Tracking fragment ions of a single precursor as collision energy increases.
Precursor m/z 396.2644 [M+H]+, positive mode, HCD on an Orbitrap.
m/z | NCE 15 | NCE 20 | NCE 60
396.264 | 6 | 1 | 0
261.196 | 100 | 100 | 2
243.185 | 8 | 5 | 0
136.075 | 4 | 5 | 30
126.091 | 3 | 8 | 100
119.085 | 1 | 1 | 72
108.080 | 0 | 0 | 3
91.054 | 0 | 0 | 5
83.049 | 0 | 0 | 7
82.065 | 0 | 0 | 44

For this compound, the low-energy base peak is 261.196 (C16H25N2O+) and the high-energy base peak is 126.091 (C7H12NO+).
fragments	261.196 C16H25N2O+, 136.075 C8H10NO+, 126.091 C7H12NO+, 119.085 C9H11+, 82.065 C5H8N+
formula	C24H33N3O2
smiles	CCc1ccc(CNC(=O)CC2CCN(C(=O)c3[nH]c(C)c(C)c3C)CC2)cc1
